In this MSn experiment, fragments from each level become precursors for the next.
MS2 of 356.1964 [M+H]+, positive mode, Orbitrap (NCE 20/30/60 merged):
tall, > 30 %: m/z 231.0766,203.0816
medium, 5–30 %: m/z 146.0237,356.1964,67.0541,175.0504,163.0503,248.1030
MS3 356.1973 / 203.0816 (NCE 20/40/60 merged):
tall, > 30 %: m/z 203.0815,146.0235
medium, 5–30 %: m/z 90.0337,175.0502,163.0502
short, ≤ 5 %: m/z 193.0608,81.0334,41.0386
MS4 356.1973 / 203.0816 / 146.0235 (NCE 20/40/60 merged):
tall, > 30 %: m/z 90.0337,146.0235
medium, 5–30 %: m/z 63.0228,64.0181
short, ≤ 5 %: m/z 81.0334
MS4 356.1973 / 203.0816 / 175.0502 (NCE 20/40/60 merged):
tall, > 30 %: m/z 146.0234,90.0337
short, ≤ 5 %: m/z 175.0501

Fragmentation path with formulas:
C20H26N3O3+, minus C9H15NO gives C11H11N2O2+, minus C3H7N gives C8H4NO2+
C20H26N3O3+, minus C9H15NO gives C11H11N2O2+, minus C2H4 gives C9H7N2O2+
Q: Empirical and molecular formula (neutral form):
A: C20H25N3O3
Q: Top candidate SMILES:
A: O=C(CCCn1c(=O)[nH]c2ccccc2c1=O)NCCC1=CCCCC1
